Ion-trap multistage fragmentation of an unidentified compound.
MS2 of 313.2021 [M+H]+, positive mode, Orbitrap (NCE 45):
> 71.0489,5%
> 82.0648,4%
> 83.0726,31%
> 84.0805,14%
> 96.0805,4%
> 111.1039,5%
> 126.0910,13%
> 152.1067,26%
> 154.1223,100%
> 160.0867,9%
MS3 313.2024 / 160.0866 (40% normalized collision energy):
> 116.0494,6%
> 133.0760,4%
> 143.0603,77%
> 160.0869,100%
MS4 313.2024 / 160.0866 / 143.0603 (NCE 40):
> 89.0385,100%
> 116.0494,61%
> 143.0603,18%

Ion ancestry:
C18H25N4O+, minus C9H15NO gives C9H10N3+, minus H3N gives C9H7N2+
1. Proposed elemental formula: C18H24N4O
2. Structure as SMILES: Cc1ccc2ncnc(NC3CCN(C4CCOC4)CC3)c2c1
